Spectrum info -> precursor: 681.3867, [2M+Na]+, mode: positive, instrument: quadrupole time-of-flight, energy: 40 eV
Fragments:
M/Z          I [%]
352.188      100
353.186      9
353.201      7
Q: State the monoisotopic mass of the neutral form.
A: 329.1991
Q: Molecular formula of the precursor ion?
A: C40H54N2NaO6+
Q: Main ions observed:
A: 352.188 C20H27NNaO3+
Q: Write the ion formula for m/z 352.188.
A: C20H27NNaO3+
Q: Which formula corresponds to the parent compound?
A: C20H27NO3
Q: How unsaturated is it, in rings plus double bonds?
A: 8
Q: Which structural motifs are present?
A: amide, methoxy, benzene ring, morpholine
Q: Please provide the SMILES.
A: COc1cccc(CC2(C(=O)N3CCOCC3)CC3CCC2C3)c1
